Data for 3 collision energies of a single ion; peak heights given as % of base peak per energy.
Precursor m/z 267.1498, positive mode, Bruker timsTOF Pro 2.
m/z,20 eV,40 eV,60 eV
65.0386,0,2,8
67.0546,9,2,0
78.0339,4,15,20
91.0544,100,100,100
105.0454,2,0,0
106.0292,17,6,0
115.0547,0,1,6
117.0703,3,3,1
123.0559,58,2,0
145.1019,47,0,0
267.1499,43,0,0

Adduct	[M+H]+
Fragments	145.1019 C11H13+; 123.0559 C6H7N2O+; 106.0292 C6H4NO+; 91.0544 C7H7+; 78.0339 C5H4N+
Formula	C17H18N2O
Smiles	C(=O)(NCC1(c2ccccc2)CCC1)c1ccccn1
